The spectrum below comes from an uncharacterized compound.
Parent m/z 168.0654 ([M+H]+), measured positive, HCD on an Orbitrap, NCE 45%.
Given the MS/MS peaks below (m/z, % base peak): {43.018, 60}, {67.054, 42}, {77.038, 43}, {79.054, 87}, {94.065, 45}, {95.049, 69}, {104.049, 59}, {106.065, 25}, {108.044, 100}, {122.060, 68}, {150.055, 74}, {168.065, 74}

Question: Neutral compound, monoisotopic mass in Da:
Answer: 167.0582
Question: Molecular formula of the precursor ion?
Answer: C8H10NO3+
Question: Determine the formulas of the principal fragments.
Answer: 150.055 C8H8NO2+; 122.060 C7H8NO+; 108.044 C6H6NO+
Question: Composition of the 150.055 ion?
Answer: C8H8NO2+
Question: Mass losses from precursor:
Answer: H2O (water) to 150.055, CH2O2 (formic acid (or H2O + CO)) to 122.060
Question: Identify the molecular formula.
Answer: C8H9NO3
Question: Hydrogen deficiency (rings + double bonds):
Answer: 5
Question: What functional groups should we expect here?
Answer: carboxylic acid, pyridine
Question: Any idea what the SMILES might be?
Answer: Cc1cc(=O)[nH]c(C)c1C(=O)O
